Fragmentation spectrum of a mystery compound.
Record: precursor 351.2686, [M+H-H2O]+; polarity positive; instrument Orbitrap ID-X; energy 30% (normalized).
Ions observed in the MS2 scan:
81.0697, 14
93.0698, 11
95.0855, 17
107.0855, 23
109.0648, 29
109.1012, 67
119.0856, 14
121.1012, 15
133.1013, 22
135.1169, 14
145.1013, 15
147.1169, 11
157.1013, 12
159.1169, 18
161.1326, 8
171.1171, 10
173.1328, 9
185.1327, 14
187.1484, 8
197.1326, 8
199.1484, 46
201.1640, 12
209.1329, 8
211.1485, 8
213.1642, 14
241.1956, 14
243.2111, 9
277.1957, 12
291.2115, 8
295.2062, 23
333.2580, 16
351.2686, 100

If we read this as [M+H-H2O]+, the neutral should be 351.2686 + 17.0033 = 368.2719 Da.
Mass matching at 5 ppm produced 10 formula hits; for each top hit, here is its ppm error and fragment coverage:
C16H38FN4O2P +0.7 ppm, 41%
C25H36O2 +1.0 ppm, 100%
C15H34F2N6O2 +2.1 ppm, 41%
C22H37FO3 -2.1 ppm, 62%
C15H37FN6OS -4.0 ppm, 26%
Top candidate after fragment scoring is C25H36O2 at +1.0 ppm with RDBE 8.
MS2 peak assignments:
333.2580 C25H33+, loss of water (H2O)
295.2062 C21H27O+, loss of C4H8
199.1484 C15H19+, loss of C10H16O
159.1169 C12H15+, loss of C13H20O
133.1013 C10H13+, loss of C15H22O
109.1012 C8H13+, loss of C17H22O
109.0648 C7H9O+, loss of C18H26
107.0855 C8H11+, loss of C17H24O
95.0855 C7H11+, loss of C18H24O
Pieces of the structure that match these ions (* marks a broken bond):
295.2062 *C=CC(C)C1CCC2(C)CC3C(C)=CC(=O)C3C(C*)=CCC12
133.1013 *CC(*)C(C)C=CC=C(C)C
109.1012 *C(C)C=CC=C(C)C
109.0648 *CC1C(C)=CC(=O)C1*
Which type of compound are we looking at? Lipids and lipid-like molecules > Prenol lipids > Sesterterpenoids
Which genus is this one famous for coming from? Aspergillus
These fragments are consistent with (6a)-21,21-O-dihydroophiobolin G, C25H36O2 (CC(C)=CC=CC(C)C1CCC2(C)CC3C(C)=CC(=O)C3C(CO)=CCC12).
The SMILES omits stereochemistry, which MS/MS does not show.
